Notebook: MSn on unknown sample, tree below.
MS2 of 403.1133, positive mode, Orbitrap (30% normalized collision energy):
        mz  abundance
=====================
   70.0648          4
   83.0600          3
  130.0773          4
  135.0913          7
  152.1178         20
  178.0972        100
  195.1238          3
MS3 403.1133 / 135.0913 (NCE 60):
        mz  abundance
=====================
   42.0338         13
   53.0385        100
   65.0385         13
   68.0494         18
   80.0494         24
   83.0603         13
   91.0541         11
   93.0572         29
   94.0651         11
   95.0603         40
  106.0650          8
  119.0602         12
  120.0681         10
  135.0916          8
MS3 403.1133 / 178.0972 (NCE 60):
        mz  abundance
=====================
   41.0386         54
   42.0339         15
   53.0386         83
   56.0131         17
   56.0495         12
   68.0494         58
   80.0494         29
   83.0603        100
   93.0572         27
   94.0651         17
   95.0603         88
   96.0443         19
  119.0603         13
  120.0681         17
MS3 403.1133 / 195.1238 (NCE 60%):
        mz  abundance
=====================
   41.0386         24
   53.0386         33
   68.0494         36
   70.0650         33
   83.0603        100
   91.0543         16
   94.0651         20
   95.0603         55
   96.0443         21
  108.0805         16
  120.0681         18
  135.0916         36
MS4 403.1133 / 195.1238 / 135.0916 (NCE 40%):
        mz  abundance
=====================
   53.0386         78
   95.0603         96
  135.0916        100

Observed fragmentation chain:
C19H24BrN4O+, minus C11H13BrN2O gives C8H11N2+
C19H24BrN4O+, minus C10H12BrN gives C9H12N3O+
C19H24BrN4O+, minus C10H9Br gives C9H15N4O+, minus CH4N2O gives C8H11N2+
1. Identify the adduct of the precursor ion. [M+H]+
2. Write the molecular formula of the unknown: C19H23BrN4O
3. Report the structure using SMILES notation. Cc1cnn(C2CCN(C(=O)NCC3(c4cccc(Br)c4)CC3)C2)c1
